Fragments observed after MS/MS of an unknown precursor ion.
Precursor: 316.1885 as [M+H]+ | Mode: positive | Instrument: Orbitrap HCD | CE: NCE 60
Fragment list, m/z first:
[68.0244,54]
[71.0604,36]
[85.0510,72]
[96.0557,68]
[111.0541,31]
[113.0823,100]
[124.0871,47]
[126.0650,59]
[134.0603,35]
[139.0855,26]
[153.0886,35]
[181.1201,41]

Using [M+H]+, the arithmetic 316.1885 - 1.0073 gives 315.1812 Da for M.
Got 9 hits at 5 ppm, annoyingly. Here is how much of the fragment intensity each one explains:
C15H21N7O +1.5 ppm, 100%
C12H22FN7O2 -2.2 ppm, 100%
C13H26N5O2P -3.8 ppm, 78%
C14H26ClN5O -4.3 ppm, 72%
Candidate C15H21N7O preferred (+1.5 ppm, RDBE 9); candidates such as C12H22FN7O2 achieve the same coverage only with more heteroatom kinds.
Subformula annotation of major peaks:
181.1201 C7H13N6+, loss of C8H9NO
153.0886 C5H9N6+, loss of C10H13NO
134.0603 C8H8NO+, loss of C7H14N6
Substructure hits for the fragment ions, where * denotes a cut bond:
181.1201 *Nc1nc(NCC)nc(NCC)n1
134.0603 *N=Cc1ccc(OC)cc1
These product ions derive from CCNc1nc(NCC)nc(NN=Cc2ccc(OC)cc2)n1, molecular formula C15H21N7O.
